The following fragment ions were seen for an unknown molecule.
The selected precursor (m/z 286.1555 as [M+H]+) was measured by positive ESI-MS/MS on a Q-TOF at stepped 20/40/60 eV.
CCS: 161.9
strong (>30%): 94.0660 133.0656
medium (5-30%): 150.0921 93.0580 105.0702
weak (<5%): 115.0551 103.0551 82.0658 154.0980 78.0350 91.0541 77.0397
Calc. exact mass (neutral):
285.1477
Ion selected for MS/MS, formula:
C16H20N3O2+
Which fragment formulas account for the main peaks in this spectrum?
150.0921 C9H12NO+; 133.0656 C9H9O+; 94.0660 C6H8N+
Ion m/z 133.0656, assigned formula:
C9H9O+
If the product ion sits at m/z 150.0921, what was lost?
C7H8N2O
Formula:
C16H19N3O2
Sum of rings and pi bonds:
9
List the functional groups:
alcohol, urea, benzene ring
In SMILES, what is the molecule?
Cn1cccc1CNC(=O)NC1c2ccccc2CC1O
